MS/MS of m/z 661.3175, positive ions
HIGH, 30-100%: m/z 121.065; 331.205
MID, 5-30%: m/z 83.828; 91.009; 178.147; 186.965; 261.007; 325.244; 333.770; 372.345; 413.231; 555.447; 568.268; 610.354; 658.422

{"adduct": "[2M+H]+", "neutral_mass": "330.1555", "formula": "C16H21F3N2O2", "fragments": "121.065 C8H9O+", "smiles": "COc1ccccc1CNC1CCC(C(F)(F)F)N(C(C)=O)C1", "instrument": "Bruker timsTOF Pro 2", "collision_energy": "40 eV", "ccs": "248.1"}
